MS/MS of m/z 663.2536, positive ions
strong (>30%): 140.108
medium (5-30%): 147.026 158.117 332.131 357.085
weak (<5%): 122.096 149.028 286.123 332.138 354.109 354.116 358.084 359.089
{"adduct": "[2M+H]+", "formula": "C18H21NO3S", "precursor_ion": "C36H43N2O6S2+", "fragments": "332.131 C18H22NO3S+, 158.117 C8H16NO2+, 147.026 C9H7S+, 140.108 C8H14NO+", "smiles": "O=C(O)CCC1CCCCN1C(=O)Cc1csc2ccccc12", "instrument": "Bruker timsTOF Pro 2", "collision_energy": "60 eV", "ccs": "238.7"}
